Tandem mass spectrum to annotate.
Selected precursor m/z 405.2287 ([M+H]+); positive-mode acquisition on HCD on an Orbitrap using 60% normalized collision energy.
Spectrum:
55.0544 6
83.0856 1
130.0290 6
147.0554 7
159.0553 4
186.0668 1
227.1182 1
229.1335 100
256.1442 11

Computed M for [M+H]+: 405.2287 - 1.0073 = 404.2214
5 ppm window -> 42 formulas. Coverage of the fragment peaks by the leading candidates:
C24H28N4O2 +0.5 ppm, 100%
C21H29FN4O3 -2.3 ppm, 100%
C19H29ClN8 +2.6 ppm, 100%
C17H25FN10O +4.3 ppm, 100%
The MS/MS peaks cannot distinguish C24H28N4O2 from C19H29ClN8. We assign C24H28N4O2 (+0.5 ppm error, RDBE 13).
MS2 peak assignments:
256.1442 C15H18N3O+, loss of C9H11NO
159.0553 C9H7N2O+, loss of C15H22N2O
147.0554 C8H7N2O+, loss of C16H22N2O
130.0290 C8H4NO+, loss of C16H25N3O
55.0544 C4H7+, loss of C20H22N4O2
Suggested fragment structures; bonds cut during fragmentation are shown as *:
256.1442 *Cn1nc(N2CCCCCC2)c2ccccc2c1=O
159.0553 *Cn1nc(*)c2ccccc2c1=O
147.0554 *c1nn(*)c(=O)c2ccccc12
The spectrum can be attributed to 2-[4-(AZEPAN-1-YL)-1-OXO-1,2-DIHYDROPHTHALAZIN-2-YL]-N-(2,4-DIMETHYLPHENYL)ACETAMIDE, C24H28N4O2, Cc1ccc(NC(=O)Cn2nc(N3CCCCCC3)c3ccccc3c2=O)c(C)c1.
